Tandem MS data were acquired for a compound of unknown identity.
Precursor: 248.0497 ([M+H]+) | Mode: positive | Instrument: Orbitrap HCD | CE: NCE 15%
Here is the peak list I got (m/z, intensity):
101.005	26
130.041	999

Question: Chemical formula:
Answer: C8H10FN3O3S
Question: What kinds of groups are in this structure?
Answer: alcohol; thioether; pyrimidine; aryl fluoride
Question: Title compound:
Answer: Emtricitabine
Question: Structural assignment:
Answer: Nc1nc(=O)n(C2CSC(CO)O2)cc1F
